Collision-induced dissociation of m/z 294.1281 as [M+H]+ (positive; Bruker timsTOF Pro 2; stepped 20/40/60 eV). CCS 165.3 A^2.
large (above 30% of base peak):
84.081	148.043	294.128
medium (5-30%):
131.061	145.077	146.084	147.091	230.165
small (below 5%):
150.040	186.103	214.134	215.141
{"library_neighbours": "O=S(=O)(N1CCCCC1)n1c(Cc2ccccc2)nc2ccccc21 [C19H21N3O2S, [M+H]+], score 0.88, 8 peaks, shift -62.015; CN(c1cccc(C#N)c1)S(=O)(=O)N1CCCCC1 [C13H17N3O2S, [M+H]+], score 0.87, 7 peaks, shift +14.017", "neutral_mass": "293.1198", "candidate_formulas": "C13H24ClNO2S (-2.7 ppm), C14H19N3O2S (+3.5 ppm), C9H20ClN7S (+6.4 ppm), C9H17F2N7S (-8.9 ppm); 28 CHNOPSFCl formulas within 10 ppm", "formula": "C14H19N3O2S", "fragments": "148.043 C5H10NO2S+; 146.084 C9H10N2+; 145.077 C9H9N2+; 131.061 C8H7N2+; 84.081 C5H10N+", "diagnostic_ions": "84.081 = tetrahydropyridinium (piperidine type)", "smiles": "Cc1cc2ncn(S(=O)(=O)N3CCCCC3)c2cc1C"}
